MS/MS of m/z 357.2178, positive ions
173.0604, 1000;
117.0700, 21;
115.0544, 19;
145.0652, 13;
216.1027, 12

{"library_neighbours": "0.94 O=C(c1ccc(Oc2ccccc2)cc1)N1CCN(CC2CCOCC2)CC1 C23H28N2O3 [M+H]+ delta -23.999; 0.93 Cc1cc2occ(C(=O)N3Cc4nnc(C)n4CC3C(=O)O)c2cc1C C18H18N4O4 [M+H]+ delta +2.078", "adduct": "[M+H]+", "candidate_formulas": "C21H28N2O3 (+1.5 ppm), C19H30F2N2S (+2.1 ppm), C19H33O4P (-3.2 ppm), C14H33FN4OS2 (+7.1 ppm), C19H27F3N2O (+8.4 ppm); 42 CHNOPSFCl formulas within 10 ppm", "formula": "C21H28N2O3", "precursor_ion": "C21H29N2O3+", "smiles": "Cc1cc2occ(C(=O)N3CCN(C4CCOCC4)CC3C)c2cc1C", "instrument": "Bruker timsTOF Pro 2", "collision_energy": "40 eV", "ccs": "194.2"}
